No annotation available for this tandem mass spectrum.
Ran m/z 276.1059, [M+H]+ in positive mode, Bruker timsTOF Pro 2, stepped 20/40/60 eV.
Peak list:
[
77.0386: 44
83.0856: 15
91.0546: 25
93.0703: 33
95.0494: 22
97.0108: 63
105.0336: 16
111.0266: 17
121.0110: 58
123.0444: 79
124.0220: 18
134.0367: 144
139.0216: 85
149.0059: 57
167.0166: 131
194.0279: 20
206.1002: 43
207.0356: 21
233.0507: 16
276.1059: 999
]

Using [M+H]+, the arithmetic 276.1059 - 1.0073 gives 275.0986 Da for M.
Candidates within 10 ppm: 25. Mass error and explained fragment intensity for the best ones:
C6H19FN5O2PS +1.9 ppm, 75%
C12H18FNO3S -1.9 ppm, 88%
C15H17NO2S +2.3 ppm, 100%
C8H14FN7OS +7.9 ppm, 55%
C12H21NO2S2 -10.0 ppm, 44%
Best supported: C15H17NO2S, mass error +2.3 ppm, RDBE 8.
Product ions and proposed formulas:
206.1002 C12H16NS+, loss of C3H2O2
121.0110 C7H5S+, loss of C8H13NO2
77.0386 C6H5+, loss of C9H13NO2S; phenyl
All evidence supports C15H17NO2S with the connectivity Oc1ccc(-c2csc(C3CCCCC3)n2)c(O)c1.
